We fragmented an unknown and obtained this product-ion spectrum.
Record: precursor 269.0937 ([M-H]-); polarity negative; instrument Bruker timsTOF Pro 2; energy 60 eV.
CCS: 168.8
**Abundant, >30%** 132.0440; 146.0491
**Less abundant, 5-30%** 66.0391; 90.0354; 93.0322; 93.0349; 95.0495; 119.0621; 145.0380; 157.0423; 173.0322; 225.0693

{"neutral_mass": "270.1004", "formula": "C15H14N2O3", "rdbe": "10", "groups": "amide, lactam, benzene ring, furan", "smiles": "Cc1cc(C(=O)Nc2ccc3c(c2)CC(=O)N3)c(C)o1"}
